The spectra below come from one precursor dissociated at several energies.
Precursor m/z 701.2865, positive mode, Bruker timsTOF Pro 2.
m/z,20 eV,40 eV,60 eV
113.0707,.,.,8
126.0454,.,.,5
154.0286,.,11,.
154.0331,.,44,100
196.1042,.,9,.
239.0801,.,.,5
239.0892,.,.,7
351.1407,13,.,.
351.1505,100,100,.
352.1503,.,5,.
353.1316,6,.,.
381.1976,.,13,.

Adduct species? [2M+H]+. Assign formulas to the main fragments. 154.0331 C7H8NOS+. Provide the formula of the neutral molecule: C16H22N4O3S. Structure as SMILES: CC(C)c1nnc(C2COCCN2C(=O)c2cnc(C(C)C)s2)o1.
